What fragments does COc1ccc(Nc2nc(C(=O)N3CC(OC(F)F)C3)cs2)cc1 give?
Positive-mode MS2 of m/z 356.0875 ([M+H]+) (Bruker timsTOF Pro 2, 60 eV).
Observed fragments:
165.0250:100
150.0016:95
120.0449:33 <C7H6NO+>
134.0607:30 <C5H9FNO2+>
164.0171:24
190.0205:21
77.0392:17 <C3H6FO+>
174.0253:16
122.0063:16
162.0254:13
107.0498:13
148.9935:10 <C7H3NOS+>
